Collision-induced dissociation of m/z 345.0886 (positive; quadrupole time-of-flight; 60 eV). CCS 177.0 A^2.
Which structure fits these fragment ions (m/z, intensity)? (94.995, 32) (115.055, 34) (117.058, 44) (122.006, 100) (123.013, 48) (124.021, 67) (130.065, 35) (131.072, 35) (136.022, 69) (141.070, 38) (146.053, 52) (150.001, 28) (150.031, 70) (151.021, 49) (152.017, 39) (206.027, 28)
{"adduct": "[M+H]+", "candidate_formulas": "C15H15F3N2O2S (+2.0 ppm), C15H18FO6P (-3.4 ppm), C11H22Cl2N4O2S (-7.9 ppm); 112 CHNOPSFCl formulas within 10 ppm", "formula": "C15H15F3N2O2S", "precursor_ion": "C15H16F3N2O2S+", "fragments": "151.021 C8H7OS+, 136.022 C7H6NS+, 124.021 C6H6NS+, 122.006 C6H4NS+, 117.058 C8H7N+", "groups": "amide, lactam, thioether, benzene ring, trifluoromethyl", "smiles": "C=CCN(CC(F)(F)F)C(=O)c1ccc2c(c1)NC(=O)CCS2"}
